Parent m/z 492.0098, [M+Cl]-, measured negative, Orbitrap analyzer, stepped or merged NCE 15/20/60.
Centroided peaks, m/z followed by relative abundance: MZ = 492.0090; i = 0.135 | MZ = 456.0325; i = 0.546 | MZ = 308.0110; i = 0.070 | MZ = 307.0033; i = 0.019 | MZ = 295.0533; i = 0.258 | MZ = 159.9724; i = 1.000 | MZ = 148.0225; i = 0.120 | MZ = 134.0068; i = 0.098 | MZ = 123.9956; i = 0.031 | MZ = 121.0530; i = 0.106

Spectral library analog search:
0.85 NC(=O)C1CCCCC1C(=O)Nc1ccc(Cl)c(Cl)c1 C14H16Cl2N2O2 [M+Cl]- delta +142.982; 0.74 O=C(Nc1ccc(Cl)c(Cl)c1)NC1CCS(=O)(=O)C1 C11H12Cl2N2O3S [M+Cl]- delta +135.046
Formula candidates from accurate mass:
C16H19F3NO5PS2 (+2.1 ppm), C23H14F3NO2S2 (-3.1 ppm), C22H17Cl2N3O2S (-3.2 ppm); 182 CHNOPSFCl formulas within 5 ppm
MolecularFormula:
C22H17Cl2N3O2S
Major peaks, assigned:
456.0325 C22H16Cl2N3O2S-, 159.9724 C6H4Cl2N-, 148.0225 C8H6NS-
Compound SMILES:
Cc1cc(OCc2nc3ccccc3s2)ccc1NC(=O)Nc1ccc(Cl)c(Cl)c1
Which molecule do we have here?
diflapolin
